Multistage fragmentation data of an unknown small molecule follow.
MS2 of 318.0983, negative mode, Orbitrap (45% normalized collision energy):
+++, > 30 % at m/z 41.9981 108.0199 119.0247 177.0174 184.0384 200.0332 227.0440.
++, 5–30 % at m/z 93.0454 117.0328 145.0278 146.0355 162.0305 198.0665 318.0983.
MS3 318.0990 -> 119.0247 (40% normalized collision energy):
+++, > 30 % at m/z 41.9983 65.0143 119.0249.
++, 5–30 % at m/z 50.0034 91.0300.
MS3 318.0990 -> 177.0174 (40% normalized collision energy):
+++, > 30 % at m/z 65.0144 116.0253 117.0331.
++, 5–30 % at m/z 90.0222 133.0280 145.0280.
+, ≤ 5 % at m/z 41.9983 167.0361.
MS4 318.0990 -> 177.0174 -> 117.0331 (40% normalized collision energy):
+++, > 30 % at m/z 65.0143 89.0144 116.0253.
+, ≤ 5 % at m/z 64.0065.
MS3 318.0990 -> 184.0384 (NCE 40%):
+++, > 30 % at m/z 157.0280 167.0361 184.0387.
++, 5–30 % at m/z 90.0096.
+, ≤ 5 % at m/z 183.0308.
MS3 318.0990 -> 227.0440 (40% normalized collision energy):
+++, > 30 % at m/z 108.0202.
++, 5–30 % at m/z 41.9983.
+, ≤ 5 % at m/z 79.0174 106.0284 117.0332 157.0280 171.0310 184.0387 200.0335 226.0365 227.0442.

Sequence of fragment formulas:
C17H12N5O2- -(C7H7)-> C10H5N5O2-
{"adduct": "[M-H]-", "formula": "C17H13N5O2", "class": "Ethers", "smiles": "O=c1nc(Oc2cnn(Cc3ccccc3)c2)[nH]c2cnccc12"}
